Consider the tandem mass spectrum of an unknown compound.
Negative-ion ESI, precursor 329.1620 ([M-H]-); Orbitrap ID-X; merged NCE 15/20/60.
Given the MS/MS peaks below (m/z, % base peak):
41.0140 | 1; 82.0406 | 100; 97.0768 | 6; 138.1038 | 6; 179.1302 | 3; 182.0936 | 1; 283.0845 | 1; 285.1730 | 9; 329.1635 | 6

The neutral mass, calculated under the [M-H]- assumption, is 329.1620 + 1.0073 = 330.1693 Da.
There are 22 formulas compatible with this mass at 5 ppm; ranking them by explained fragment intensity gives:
C17H22N4O3 +0.3 ppm, 99%
C14H23FN4O4 -3.2 ppm, 99%
C10H22N10OS -1.8 ppm, 93%
C15H24F2N4S +0.9 ppm, 92%
C12H23ClN8O +2.9 ppm, 92%
Equal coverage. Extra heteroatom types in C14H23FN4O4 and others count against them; C17H22N4O3 stands (+0.3 ppm, RDBE 9).
Here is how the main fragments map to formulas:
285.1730 C16H21N4O-, loss of carbon dioxide (CO2)
138.1038 C7H12N3-, loss of C10H9NO3
82.0406 C3H4N3-, loss of C14H17NO3
Candidate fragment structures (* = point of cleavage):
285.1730 *C1c2ccccc2OCCN1Cc1ncnn1CC(C)C
138.1038 *Cc1ncnn1CC(C)C
The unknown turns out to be 4-{[1-(2-methylpropyl)-1H-1,2,4-triazol-5-yl]methyl}-2,3,4,5-tetrahydro-1,4-benzoxazepine-5-carboxylic acid; its formula is C17H22N4O3 and its SMILES is CC(C)Cn1ncnc1CN1CCOc2ccccc2C1C(=O)O.
